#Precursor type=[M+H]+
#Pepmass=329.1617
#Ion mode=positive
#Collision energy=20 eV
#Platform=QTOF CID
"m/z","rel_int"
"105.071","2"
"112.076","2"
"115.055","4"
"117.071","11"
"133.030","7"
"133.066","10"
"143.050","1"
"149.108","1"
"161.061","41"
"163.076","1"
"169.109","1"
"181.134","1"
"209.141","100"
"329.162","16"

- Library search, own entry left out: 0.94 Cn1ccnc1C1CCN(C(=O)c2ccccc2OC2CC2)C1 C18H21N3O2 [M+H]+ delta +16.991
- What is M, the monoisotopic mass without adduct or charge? 328.1535
- Candidate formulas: C17H20N4O3 (+2.7 ppm), C11H22F2N4O5 (-4.3 ppm), C14H24ClF3N2O (+4.6 ppm), C9H25ClN8OS (-5.0 ppm), C10H25FN6OS2 (+8.8 ppm); 43 CHNOPSFCl formulas within 10 ppm
- What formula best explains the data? C17H20N4O3
- Assign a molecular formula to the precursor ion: C17H21N4O3+
- Identify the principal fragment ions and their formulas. 161.061 C10H9O2+, 133.066 C9H9O+, 133.030 C8H5O2+, 117.071 C9H9+, 115.055 C9H7+
- Please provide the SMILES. COC1CN(C(=O)c2ccccc2OC2CC2)CC1c1c[nH]nn1
